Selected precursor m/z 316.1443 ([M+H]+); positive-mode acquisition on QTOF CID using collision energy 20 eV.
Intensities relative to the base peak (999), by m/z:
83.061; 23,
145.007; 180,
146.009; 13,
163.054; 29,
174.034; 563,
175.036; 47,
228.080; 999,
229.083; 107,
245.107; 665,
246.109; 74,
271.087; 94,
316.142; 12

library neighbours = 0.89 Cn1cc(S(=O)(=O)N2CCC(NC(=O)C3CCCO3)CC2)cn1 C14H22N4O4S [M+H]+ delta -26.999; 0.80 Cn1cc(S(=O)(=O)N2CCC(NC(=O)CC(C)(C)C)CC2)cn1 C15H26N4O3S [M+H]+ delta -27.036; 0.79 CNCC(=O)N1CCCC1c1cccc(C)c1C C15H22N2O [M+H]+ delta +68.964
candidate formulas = C20H17N3O (-0.4 ppm), C12H21N5O3S (+1.6 ppm), C15H17F4N3 (+3.7 ppm), C13H22N3O4P (+7.1 ppm), C15H23FNO3P (-9.3 ppm); 37 CHNOPSFCl formulas within 10 ppm
formula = C12H21N5O3S
smiles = CCNC(=O)NC1CCN(S(=O)(=O)c2cnn(C)c2)CC1
name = 3-ethyl-1-{1-[(1-methyl-1H-pyrazol-4-yl)sulfonyl]piperidin-4-yl}urea
